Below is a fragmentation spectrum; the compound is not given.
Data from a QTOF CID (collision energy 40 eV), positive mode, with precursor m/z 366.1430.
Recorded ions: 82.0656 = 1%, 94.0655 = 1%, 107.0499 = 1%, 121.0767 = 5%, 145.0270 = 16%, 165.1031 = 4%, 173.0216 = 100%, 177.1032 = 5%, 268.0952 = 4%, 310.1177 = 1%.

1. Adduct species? [M+H]+
2. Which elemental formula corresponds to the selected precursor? C18H19F3N3O2+
3. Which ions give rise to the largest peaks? 268.0952 C14H13F3NO+, 173.0216 C8H4F3O+, 145.0270 C7H4F3+
4. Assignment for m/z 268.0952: C14H13F3NO+
5. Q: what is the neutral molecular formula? C18H18F3N3O2
6. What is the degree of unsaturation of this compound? 10
7. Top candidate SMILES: CCc1nnc(C23CCC2CCN3C(=O)c2cccc(C(F)(F)F)c2)o1
